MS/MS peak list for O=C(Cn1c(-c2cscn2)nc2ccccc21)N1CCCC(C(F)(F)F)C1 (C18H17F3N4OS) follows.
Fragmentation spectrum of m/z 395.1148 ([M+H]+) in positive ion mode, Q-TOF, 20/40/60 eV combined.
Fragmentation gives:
ion at 129.0456, 5.0 | ion at 143.0611, 2.1 | ion at 152.0688, 10.5 <C6H9F3N+> | ion at 166.0846, 8.5 <C7H11F3N+> | ion at 170.0719, 2.4 | ion at 187.0329, 14.8 | ion at 214.0440, 98.0 | ion at 242.0389, 10.4 <C12H8N3OS+> | ion at 395.1172, 100.0 <C18H18F3N4OS+>
CCS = 181.7
